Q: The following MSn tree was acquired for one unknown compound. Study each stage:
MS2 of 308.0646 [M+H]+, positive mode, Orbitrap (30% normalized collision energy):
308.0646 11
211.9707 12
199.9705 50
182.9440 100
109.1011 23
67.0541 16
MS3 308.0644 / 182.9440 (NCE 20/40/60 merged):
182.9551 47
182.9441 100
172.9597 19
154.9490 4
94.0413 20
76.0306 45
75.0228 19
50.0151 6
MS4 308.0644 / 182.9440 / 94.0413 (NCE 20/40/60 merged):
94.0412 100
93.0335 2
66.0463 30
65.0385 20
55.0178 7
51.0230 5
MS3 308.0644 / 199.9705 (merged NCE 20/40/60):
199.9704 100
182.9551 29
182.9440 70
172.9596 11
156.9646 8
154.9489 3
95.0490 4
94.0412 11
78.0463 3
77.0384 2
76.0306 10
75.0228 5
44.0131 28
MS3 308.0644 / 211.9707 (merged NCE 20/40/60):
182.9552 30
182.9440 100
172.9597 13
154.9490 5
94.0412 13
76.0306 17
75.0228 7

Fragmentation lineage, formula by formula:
C15H19BrNO+, minus C8H15N gives C7H4BrO+
C15H19BrNO+, minus C8H12 gives C7H7BrNO+
C15H19BrNO+, minus C7H12 gives C8H7BrNO+
Deduce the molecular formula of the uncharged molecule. C15H18BrNO
Give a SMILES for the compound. O=C(NCCC1=CCCCC1)c1ccccc1Br
